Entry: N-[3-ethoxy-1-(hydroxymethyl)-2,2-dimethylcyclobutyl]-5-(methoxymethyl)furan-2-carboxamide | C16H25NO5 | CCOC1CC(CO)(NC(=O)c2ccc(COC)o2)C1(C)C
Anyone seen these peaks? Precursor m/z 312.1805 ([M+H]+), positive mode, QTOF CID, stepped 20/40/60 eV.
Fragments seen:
83.087, 7 = C6H11+
93.071, 13 = C7H9+
110.097, 11 = C7H12N+
111.045, 45 = C6H7O2+
111.081, 33 = C7H11O+
124.040, 38 = C6H6NO2+
139.040, 100 = C7H7O3+
156.066, 45 = C7H10NO3+
198.077, 14 = C9H12NO4+
248.129, 47 = C14H18NO3+
266.139, 11 = C14H20NO4+
312.181, 39 = C16H26NO5+
